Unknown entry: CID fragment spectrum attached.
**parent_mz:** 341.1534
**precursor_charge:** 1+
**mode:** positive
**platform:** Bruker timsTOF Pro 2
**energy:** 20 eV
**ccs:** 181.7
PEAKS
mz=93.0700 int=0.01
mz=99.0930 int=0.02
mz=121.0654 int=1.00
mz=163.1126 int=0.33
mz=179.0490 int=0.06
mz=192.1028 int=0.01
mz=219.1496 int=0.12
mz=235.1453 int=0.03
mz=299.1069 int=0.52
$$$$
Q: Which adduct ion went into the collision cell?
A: [M+H]+
Q: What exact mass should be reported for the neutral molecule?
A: 340.1457
Q: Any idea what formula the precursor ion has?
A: C16H25N2O4S+
Q: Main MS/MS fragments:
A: 299.1069 C13H19N2O4S+, 163.1126 C11H15O+, 121.0654 C8H9O+
Q: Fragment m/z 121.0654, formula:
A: C8H9O+
Q: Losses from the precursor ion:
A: C3H6 (propene) to 299.1069
Q: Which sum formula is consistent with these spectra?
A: C16H24N2O4S
Q: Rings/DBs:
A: 6
Q: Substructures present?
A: amide, sulfonamide, benzene ring
Q: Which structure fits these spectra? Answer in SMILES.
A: CC(C)Oc1ccc(CCNC(=O)C2CCN(C)S2(=O)=O)cc1
Q: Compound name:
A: 2-methyl-1,1-dioxo-N-{2-[4-(propan-2-yloxy)phenyl]ethyl}-1lambda6,2-thiazolidine-5-carboxamide
